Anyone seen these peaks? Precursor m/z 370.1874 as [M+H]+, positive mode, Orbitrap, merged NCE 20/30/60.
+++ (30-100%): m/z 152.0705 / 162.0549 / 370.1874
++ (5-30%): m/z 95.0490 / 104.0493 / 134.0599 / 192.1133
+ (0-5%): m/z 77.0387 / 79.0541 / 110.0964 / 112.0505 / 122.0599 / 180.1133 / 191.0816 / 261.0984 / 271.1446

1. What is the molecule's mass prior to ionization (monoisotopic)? 369.1801
2. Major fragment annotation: 192.1133 C10H14N3O+; 162.0549 C9H8NO2+; 104.0493 C7H6N+
3. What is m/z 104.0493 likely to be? C7H6N+
4. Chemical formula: C19H23N5O3
5. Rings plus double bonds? 11
6. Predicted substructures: amide, pyridine, pyrrolidine
7. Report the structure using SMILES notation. Cn1c(C2C(C3CC3)CCN2C(=O)c2cnc3c(c2)CCOC3)n[nH]c1=O
